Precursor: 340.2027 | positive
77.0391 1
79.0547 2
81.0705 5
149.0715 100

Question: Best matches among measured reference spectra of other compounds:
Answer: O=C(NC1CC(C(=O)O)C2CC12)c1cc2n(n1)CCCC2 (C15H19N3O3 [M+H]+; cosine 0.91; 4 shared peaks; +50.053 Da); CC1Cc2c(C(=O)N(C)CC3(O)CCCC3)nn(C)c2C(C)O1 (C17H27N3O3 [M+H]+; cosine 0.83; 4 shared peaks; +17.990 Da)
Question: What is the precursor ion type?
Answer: [M+H]+
Question: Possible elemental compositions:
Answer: C11H27FN7O2P (+1.9 ppm), C20H25N3O2 (+2.2 ppm), C17H29N3O2S (-7.7 ppm), C13H30N3O5P (+9.2 ppm); 29 CHNOPSFCl formulas within 10 ppm
Question: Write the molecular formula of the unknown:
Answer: C20H25N3O2
Question: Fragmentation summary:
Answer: 149.0715 C8H9N2O+, 81.0705 C6H9+
Question: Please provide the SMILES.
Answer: O=C(NC1CCC(Oc2ccccc2)CC1)c1cc2n(n1)CCCC2
Question: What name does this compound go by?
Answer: N-[(1r,4r)-4-phenoxycyclohexyl]-4H,5H,6H,7H-pyrazolo[1,5-a]pyridine-2-carboxamide
Question: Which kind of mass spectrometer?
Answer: Bruker timsTOF Pro 2
Question: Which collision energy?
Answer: 40 eV
Question: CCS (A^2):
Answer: 193.9
